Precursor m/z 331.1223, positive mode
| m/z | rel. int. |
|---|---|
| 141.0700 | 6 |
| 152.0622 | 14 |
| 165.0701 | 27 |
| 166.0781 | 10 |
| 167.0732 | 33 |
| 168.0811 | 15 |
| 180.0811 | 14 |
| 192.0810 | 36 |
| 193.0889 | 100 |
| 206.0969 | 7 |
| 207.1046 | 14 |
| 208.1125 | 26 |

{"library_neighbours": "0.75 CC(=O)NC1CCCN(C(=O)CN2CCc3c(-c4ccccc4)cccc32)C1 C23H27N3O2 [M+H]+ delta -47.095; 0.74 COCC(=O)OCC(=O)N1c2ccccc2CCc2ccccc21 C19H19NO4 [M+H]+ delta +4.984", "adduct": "[M+H]+", "neutral_mass": "330.1150", "candidate_formulas": "C16H18N4O2S (-0.1 ppm), C11H21F3N4S2 (-2.9 ppm), C11H18F4N4OS (+3.9 ppm), C18H19ClN2O2 (+4.6 ppm); 31 CHNOPSFCl formulas within 5 ppm", "formula": "C16H18N4O2S", "name": "N-{2-[1-(naphthalen-1-yl)-1H-1,2,3-triazol-4-yl]propan-2-yl}methanesulfonamide", "smiles": "CC(C)(NS(C)(=O)=O)c1cn(-c2cccc3ccccc23)nn1", "instrument": "Orbitrap ID-X", "collision_energy": "NCE 60%"}
